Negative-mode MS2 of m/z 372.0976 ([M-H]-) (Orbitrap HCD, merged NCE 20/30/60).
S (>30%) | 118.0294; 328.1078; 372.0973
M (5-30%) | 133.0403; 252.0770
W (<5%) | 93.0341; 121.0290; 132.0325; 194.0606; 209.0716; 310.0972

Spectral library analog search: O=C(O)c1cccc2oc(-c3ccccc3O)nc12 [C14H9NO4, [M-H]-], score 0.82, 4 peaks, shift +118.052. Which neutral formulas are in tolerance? C11H21FN3O8P (-0.4 ppm), C11H21F2N5O3S2 (-1.4 ppm), C13H25ClNO7P (-2.3 ppm), C21H15N3O4 (-3.7 ppm); 60 CHNOPSFCl formulas within 5 ppm. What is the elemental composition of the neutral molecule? C21H15N3O4. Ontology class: Organoheterocyclic compounds > Azoles > Triazoles. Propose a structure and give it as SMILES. O=C(O)c1ccc(-n2nc(-c3ccccc3O)nc2-c2ccccc2O)cc1. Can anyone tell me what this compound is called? Deferasirox.
